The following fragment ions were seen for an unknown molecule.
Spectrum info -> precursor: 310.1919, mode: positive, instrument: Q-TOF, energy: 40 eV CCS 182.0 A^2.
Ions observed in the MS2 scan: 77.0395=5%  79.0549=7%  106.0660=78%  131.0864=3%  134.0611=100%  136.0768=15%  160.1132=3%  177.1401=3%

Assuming [M+H]+, subtracting the adduct gives 310.1919 - 1.0073 = 309.1846 Da for the neutral.
Candidates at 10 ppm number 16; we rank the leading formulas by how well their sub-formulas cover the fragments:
C19H23N3O +1.7 ppm, 100%
C16H24FN3O2 -2.0 ppm, 100%
C16H27N3OS -9.2 ppm, 100%
C17H28NO2P -3.7 ppm, 99%
C18H28ClNO -4.3 ppm, 99%
Fragment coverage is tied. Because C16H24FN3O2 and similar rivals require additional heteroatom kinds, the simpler C19H23N3O is chosen (+1.7 ppm; RDBE 10).
So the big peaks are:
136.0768 C8H10NO+, loss of C11H14N2
134.0611 C8H8NO+, loss of C11H16N2
106.0660 C7H8N+, loss of C12H16N2O
79.0549 C6H7+, loss of C13H17N3O
77.0395 C6H5+, loss of C13H19N3O; phenyl
Which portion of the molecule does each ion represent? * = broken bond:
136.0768 *C(=O)c1ccc(C)nc1C
134.0611 *C(=O)c1ccc(C)nc1C
106.0660 *c1ccc(C)nc1C
79.0549 *c1ccccc1
Taken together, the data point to c1cc(C(=O)N2CC(CN)C(c3ccccc3)C2)c(C)nc1C (C19H23N3O).
